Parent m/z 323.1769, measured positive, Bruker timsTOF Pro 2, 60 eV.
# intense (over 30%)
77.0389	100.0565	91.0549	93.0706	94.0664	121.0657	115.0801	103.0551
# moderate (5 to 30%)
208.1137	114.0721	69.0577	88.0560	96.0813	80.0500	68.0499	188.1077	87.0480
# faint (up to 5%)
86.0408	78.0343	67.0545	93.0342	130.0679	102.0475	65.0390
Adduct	[M+H]+
Formula	C17H23FN2O3
Smiles	C1C(F)CN(CCOc2ccccc2)C1C(=O)N1CCOCC1
